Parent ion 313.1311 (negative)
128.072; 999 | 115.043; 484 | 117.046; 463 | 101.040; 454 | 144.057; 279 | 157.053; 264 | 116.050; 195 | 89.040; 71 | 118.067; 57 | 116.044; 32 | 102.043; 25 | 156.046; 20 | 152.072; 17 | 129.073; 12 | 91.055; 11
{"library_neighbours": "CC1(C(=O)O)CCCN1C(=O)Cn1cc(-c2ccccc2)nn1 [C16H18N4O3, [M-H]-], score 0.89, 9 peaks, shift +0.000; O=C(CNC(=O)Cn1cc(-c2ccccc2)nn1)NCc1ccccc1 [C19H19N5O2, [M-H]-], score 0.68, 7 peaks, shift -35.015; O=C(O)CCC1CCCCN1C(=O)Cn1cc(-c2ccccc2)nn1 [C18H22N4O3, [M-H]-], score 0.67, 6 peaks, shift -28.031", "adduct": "[M-H]-", "formula": "C16H18N4O3", "fragments": "144.057 C8H6N3-; 128.072 C6H10NO2-", "smiles": "O=C(O)C1CCCCN1C(=O)Cn1cc(-c2ccccc2)nn1", "name": "1-[2-(4-phenyl-1H-1,2,3-triazol-1-yl)acetyl]piperidine-2-carboxylic acid", "instrument": "Bruker timsTOF Pro 2", "collision_energy": "60 eV", "ccs": "178.9"}
